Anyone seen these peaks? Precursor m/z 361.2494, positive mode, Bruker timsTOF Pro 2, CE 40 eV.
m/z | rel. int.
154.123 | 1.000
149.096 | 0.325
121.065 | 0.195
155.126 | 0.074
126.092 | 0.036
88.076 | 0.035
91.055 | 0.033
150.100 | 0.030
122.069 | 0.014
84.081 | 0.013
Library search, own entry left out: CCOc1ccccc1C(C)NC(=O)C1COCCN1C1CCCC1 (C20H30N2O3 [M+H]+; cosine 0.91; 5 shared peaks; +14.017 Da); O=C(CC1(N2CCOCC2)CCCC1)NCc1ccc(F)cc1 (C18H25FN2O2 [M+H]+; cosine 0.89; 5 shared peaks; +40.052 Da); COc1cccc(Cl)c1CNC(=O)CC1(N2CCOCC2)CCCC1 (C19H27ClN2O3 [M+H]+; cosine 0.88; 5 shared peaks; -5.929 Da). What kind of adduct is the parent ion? [M+H]+. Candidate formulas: C19H37O4P (-2.3 ppm), C21H32N2O3 (+2.3 ppm), C16H33ClN6O (+4.7 ppm); 21 CHNOPSFCl formulas within 10 ppm. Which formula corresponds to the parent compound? C21H32N2O3. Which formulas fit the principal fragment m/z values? 154.123 C9H16NO+, 149.096 C10H13O+, 121.065 C8H9O+. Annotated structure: COc1ccccc1C(C)(C)NC(=O)CC1(N2CCOCC2)CCCC1. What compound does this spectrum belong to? N-[2-(2-methoxyphenyl)propan-2-yl]-2-[1-(morpholin-4-yl)cyclopentyl]acetamide.
